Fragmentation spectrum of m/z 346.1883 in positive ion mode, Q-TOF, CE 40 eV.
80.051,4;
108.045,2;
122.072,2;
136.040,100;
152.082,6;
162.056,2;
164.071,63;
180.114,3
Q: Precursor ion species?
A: [M+H]+
Q: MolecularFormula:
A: C17H23N5O3
Q: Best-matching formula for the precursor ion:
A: C17H24N5O3+
Q: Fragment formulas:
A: 164.071 C9H10NO2+; 152.082 C7H10N3O+; 136.040 C7H6NO2+; 80.051 C5H6N+
Q: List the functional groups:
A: amide, pyridine
Q: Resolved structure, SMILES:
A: CCOc1nccc(C)c1C(=O)N(C)CC1OCCC1c1ncn[nH]1
Q: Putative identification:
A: 2-ethoxy-N,4-dimethyl-N-{[(2S,3S)-3-(1H-1,2,4-triazol-5-yl)oxolan-2-yl]methyl}pyridine-3-carboxamide
